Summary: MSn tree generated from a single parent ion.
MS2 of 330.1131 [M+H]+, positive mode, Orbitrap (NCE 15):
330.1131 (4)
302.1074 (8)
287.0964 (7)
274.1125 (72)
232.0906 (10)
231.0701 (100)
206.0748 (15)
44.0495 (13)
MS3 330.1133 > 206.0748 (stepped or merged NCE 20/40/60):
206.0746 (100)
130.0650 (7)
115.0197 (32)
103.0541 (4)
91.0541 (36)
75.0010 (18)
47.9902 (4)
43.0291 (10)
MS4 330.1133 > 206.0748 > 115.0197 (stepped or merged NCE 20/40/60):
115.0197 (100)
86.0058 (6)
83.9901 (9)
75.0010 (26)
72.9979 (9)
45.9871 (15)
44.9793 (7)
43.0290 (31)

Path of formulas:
C14H16N7OS+ -(C4H4N4O)-> C10H12N3S+ -(C7H7)-> C3H5N3S+
- What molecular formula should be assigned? C14H15N7OS
- Connectivity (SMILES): CC(C(=O)Nc1nnc(CCc2ccccc2)s1)n1cnnn1
